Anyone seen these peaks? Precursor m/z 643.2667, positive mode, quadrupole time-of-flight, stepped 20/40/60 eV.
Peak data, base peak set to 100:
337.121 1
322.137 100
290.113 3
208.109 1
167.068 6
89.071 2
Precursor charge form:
[2M+H]+
Monoisotopic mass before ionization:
321.1289
Precursor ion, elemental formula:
C32H35F4N6O4+
Formula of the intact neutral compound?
C16H17F2N3O2
Which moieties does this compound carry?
methoxy; benzene ring; pyrrolidine; pyrimidine; aryl fluoride
SMILES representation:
COCc1nc(O)cc(N2CCCC2c2ccc(F)cc2F)n1
